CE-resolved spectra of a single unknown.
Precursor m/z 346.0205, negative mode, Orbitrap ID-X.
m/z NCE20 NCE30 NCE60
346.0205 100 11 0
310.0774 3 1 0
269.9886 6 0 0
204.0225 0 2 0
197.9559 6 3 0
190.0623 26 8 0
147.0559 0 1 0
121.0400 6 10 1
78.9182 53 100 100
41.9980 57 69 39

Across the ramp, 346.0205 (C15H13BrN3O2-) is the base peak at the low end and 78.9182 (Br-) at the high end.
1. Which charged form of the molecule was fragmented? [M-H]-
2. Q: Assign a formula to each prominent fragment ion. 190.0623 C9H8N3O2-, 121.0400 C6H5N2O-, 78.9182 Br-, 41.9980 CNO-
3. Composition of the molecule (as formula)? C15H14BrN3O2
4. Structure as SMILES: O=C(NCCNC(=O)c1ccccc1Br)c1ccncc1
